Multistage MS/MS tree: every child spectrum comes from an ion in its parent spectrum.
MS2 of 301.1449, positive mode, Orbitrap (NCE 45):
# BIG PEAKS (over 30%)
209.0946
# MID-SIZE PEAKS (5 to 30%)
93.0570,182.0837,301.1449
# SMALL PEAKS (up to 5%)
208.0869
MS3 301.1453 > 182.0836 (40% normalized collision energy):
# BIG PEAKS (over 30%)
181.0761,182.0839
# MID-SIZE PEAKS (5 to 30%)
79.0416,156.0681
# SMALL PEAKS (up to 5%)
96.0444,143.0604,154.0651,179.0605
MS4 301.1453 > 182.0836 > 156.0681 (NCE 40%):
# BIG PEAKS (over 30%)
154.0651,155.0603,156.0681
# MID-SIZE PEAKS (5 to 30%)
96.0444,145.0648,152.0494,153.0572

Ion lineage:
C19H17N4+ -(C7H7N2)-> C12H10N2+ -(C2H2)-> C10H8N2+
Selected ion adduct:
[M+H]+
Top-ranked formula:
C19H16N4
Report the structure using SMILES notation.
c1cncc(CNc2ccc(-c3cn4ccccc4n3)cc2)c1
Which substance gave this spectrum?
4-{imidazo[1,2-a]pyridin-2-yl}-N-[(pyridin-3-yl)methyl]aniline
